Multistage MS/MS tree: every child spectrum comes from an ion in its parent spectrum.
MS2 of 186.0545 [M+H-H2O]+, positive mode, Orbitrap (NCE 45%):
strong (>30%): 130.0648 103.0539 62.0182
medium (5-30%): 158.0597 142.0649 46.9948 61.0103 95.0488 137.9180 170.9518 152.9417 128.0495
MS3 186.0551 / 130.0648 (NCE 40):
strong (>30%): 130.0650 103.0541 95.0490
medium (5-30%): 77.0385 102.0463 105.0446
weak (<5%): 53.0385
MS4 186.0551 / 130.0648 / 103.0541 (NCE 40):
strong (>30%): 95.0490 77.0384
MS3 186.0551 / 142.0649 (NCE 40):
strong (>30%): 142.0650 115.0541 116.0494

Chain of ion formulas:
C11H8NO2+, minus C2O2 gives C9H8N+, minus CHN gives C8H7+
C11H8NO2+, minus CO2 gives C10H8N+
Best-fit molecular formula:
C11H9NO3
Which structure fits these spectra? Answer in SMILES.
Cc1cccc2c(=O)c(C(=O)O)c[nH]c12
